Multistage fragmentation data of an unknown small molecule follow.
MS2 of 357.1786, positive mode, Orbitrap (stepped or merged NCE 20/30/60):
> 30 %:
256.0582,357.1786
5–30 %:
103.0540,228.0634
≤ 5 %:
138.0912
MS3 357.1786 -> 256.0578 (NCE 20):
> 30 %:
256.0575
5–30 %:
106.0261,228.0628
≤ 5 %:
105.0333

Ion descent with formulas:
C18H26N2NaO4+ -(C6H15N)-> C12H11NNaO4+
What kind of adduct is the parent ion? [M+Na]+. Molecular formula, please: C18H26N2O4. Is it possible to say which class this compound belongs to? Amino acids, peptides, and analogues. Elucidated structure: CCCN(CCC)C(=O)C(CCC(=O)O)NC(=O)c1ccccc1. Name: proglumide.
